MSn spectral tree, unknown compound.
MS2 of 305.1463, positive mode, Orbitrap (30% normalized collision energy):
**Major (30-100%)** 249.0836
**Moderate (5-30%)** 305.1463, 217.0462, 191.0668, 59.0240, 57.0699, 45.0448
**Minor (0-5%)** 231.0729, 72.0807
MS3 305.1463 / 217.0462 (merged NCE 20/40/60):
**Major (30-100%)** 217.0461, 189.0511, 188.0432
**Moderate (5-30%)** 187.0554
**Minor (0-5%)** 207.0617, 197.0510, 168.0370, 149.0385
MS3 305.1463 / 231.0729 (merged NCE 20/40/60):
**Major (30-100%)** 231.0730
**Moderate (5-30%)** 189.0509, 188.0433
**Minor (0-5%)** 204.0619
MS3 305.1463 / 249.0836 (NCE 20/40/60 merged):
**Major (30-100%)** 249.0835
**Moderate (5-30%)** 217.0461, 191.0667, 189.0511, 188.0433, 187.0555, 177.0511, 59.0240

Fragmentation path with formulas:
C17H19F2N2O+, minus C4H12N2 gives C13H7F2O+
C17H19F2N2O+, minus C4H10O gives C13H9F2N2+
C17H19F2N2O+, minus C4H8 gives C13H11F2N2O+
Adduct	[M+H]+
Formula	C17H18F2N2O
Smiles	CCCCNNC(=O)c1ccc(-c2cccc(F)c2F)cc1
